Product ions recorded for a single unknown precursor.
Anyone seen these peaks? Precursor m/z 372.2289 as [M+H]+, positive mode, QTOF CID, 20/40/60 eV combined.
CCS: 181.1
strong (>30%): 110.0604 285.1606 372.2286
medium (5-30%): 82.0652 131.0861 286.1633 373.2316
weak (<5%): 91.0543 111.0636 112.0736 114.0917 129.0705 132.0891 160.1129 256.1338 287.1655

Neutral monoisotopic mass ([M+H]+): 372.2289 - 1.0073 = 371.2216 Da
Formula: C21H29N3O3, +2.0 ppm, RDBE 9 (one of 42 candidates at 10 ppm).
Breaking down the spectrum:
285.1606 C17H21N2O2+, loss of morpholine (C4H9NO)
131.0861 C10H11+, loss of C11H19N3O3
110.0604 C6H8NO+, loss of C15H22N2O2
91.0543 C7H7+, loss of C14H23N3O3; benzyl/tropylium
82.0652 C5H8N+, loss of C16H22N2O3
Substructures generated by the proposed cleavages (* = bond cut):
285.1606 *CCN1CC(C(=O)N2CCCC2c2ccccc2)CC1=O
131.0861 *CCCC(*)c1ccccc1
110.0604 *CCN1CC(*)CC1=O
91.0543 *C(*)c1ccccc1
Our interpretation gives 1-[2-(morpholin-4-yl)ethyl]-4-(2-phenylpyrrolidine-1-carbonyl)pyrrolidin-2-one (C21H29N3O3): C1C(C(=O)N2CCCC2c2ccccc2)CC(=O)N1CCN1CCOCC1
